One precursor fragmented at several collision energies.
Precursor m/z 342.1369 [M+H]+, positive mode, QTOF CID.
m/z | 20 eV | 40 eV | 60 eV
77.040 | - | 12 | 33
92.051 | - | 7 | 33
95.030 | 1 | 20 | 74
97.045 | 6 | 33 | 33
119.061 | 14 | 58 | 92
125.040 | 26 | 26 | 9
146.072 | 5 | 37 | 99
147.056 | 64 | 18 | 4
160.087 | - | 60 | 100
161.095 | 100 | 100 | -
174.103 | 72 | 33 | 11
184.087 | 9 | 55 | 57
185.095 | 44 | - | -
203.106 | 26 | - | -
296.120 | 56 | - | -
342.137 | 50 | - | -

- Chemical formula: C17H16FN5O2
- What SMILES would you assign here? CCc1nnnn1-c1ccccc1NC(=O)COc1ccccc1F
